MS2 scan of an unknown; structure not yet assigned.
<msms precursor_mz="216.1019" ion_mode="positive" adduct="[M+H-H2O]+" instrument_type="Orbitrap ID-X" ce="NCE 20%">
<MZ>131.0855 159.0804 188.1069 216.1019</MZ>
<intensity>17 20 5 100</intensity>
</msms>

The [M+H-H2O]+ assignment implies a neutral mass of 216.1019 + 17.0033 = 233.1052 Da.
At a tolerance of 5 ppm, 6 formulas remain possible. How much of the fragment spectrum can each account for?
C13H15NO3 0.0 ppm, 100%
C6H15N7OS -3.0 ppm, 0%
C8H16ClN5O +3.6 ppm, 0%
C7H16N5O2P +4.4 ppm, 89%
C10H16FNO4 -4.9 ppm, 0%
C13H15NO3 accounts for the largest share of fragment intensity and is selected (0.0 ppm, RDBE 7).
Proposed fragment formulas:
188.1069 C12H14NO+, loss of carbon monoxide (CO)
159.0804 C11H11O+, loss of C2H3NO
131.0855 C10H11+, loss of C3H3NO2
Possible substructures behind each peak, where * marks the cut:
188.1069 *C1(Cc2ccccc2)CCN(C)C1=O
Annotated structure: 3-benzyl-1-methyl-2-oxopyrrolidine-3-carboxylic acid (C13H15NO3), CN1CCC(Cc2ccccc2)(C(=O)O)C1=O
